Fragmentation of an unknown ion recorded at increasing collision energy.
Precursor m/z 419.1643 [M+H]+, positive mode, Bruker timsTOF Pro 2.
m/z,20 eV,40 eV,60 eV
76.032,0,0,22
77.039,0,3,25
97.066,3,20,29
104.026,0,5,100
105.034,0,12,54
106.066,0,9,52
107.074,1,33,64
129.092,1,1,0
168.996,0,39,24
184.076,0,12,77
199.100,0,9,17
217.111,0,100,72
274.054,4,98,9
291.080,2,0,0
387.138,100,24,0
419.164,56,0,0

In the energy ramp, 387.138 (C20H23N2O4S+) starts as the base peak and 104.026 (C7H4O+) ends as it.
FRAGMENTS	387.138 C20H23N2O4S+, 274.054 C14H12NO3S+, 217.111 C13H15NO2+, 184.076 C12H10NO+, 168.996 C7H5O3S+, 107.074 C7H9N+, 106.066 C7H8N+, 105.034 C7H5O+
FORMULA	C21H26N2O5S
SMILES	COCC(NC(=O)c1cccc(S(=O)(=O)N(C)c2ccccc2)c1)C1CCCO1
